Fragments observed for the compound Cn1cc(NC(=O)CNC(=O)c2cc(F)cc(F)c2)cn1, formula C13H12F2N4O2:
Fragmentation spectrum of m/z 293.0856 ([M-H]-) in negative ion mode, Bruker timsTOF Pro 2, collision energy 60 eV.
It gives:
-----
72.002 / 3;
73.009 / 41;
81.033 / 3;
93.015 / 100;
112.019 / 7;
113.021 / 26 "C6H3F2-";
132.027 / 4
-----
